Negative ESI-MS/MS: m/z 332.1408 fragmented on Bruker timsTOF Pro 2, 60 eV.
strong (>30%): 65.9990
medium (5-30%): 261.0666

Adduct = [M-H]-
Formula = C20H19N3O2
Precursor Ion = C20H18N3O2-
Fragments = 261.0666 C16H9N2O2-
Smiles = O=C(Cc1nc2ccc(-c3ccccc3)cc2c(=O)[nH]1)N1CCCC1
